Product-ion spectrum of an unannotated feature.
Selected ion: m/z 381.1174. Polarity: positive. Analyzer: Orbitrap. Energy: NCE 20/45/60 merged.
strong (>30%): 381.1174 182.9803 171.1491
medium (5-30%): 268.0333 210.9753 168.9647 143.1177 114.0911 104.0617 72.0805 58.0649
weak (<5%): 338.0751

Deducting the [M+H]+ adduct from the precursor gives 381.1174 - 1.0073 = 380.1101 Da.
Allowing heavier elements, C18H25BrN2O2 fits at +0.5 ppm (RDBE 7).
The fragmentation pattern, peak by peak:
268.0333 C12H15BrNO+, loss of C6H11NO
210.9753 C9H8BrO+, loss of C9H18N2O
182.9803 C8H8Br+, loss of C10H18N2O2
171.1491 C9H19N2O+, loss of C9H7BrO
114.0911 C6H12NO+, loss of C12H14BrNO
104.0617 C8H8+, loss of C10H18BrN2O2
58.0649 C3H8N+, loss of C15H18BrNO2
Observed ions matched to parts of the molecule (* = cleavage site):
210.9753 *C(=O)CCc1ccccc1Br
182.9803 *CCc1ccccc1Br
171.1491 *N1CCCN(C2CCOC2)CC1
104.0617 *CCc1ccccc1*
Hence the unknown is O=C(CCc1ccccc1Br)N1CCCN(C2CCOC2)CC1, corresponding to C18H25BrN2O2.
Stereochemistry: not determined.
